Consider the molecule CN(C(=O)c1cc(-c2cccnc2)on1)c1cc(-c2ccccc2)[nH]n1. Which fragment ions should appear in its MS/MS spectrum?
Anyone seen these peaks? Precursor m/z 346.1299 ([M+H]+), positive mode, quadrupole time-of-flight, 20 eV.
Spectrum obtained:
MZ,rel. int.,ion
106.029,8,
144.081,2,
172.088,19,C10H10N3+
200.083,100,C11H10N3O+
318.129,4,
346.131,100,C19H16N5O2+
CCS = 188.2
